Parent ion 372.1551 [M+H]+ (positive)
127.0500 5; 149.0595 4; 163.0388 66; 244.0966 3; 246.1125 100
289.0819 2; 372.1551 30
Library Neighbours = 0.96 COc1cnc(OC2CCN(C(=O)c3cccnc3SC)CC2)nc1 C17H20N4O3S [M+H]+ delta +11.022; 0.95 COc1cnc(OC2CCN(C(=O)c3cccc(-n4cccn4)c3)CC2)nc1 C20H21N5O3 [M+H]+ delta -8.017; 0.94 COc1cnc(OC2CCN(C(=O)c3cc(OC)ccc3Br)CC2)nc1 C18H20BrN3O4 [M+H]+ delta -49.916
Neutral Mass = 371.1481
Formula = C19H21N3O5
Smiles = COc1cnc(OC2CCN(C(=O)c3cccc4c3OCCO4)CC2)nc1
Instrument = Orbitrap ID-X
Collision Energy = NCE 15%
